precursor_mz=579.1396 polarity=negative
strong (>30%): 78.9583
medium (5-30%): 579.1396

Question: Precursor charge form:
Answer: [M-H]-
Question: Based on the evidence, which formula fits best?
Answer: C23H26FN6O9P
Question: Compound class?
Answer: Benzenoids > Benzene and substituted derivatives > Aniline and substituted anilines
Question: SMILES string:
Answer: COc1cc(Nc2ncc(F)c(Nc3ccc4c(n3)N(COP(=O)(O)O)C(=O)C(C)(C)O4)n2)cc(OC)c1OC
Question: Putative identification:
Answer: Fostamatinib
Question: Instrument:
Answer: Orbitrap ID-X
Question: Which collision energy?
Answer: 20% (normalized)
